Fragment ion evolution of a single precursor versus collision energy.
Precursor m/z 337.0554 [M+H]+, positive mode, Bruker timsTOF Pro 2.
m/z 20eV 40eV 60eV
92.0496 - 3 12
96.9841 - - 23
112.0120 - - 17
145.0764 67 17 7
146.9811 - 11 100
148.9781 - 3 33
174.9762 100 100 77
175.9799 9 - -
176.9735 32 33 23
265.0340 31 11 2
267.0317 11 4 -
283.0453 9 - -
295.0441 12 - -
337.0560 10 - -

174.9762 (C7H2ClF2O+) rules the low-energy spectrum, and 146.9811 (C6H2ClF2+) rules the high-energy one.
Fragments: 295.0441 C14H10ClF2N2O+, 265.0340 C13H8ClF2N2+, 174.9762 C7H2ClF2O+, 146.9811 C6H2ClF2+, 145.0764 C9H9N2+, 112.0120 C6H2F2+, 92.0496 C6H6N+
Formula: C16H11ClF2N2O2
Name: 5-(3-chloro-2,4-difluorobenzoyl)-2,3,4,5-tetrahydro-1H-1,5-benzodiazepin-2-one
Smiles: O=C1CCN(C(=O)c2ccc(F)c(Cl)c2F)c2ccccc2N1
